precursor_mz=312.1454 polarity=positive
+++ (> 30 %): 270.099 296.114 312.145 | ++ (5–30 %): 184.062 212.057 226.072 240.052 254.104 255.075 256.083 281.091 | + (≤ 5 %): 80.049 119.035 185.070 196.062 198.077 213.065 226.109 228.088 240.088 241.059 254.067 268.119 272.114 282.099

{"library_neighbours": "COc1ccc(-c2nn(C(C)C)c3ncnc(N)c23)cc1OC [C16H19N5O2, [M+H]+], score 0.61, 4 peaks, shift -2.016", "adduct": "[M+H]+", "candidate_formulas": "C16H17N5O2 (-0.3 ppm), C13H21ClF3N3 (+1.7 ppm), C11H20F3N5S (-3.3 ppm), C15H21NO6 (+4.0 ppm); 14 CHNOPSFCl formulas within 5 ppm", "formula": "C16H17N5O2", "groups": "methoxy, aniline nitrogen, benzene ring, imidazole, pyrimidine", "smiles": "COc1cc(Nc2ncnc3c2ncn3C2CC2)cc(OC)c1", "instrument": "Orbitrap ID-X, MSn scans merged into one pseudo-MS2", "collision_energy": "merged NCE 20/40/60"}
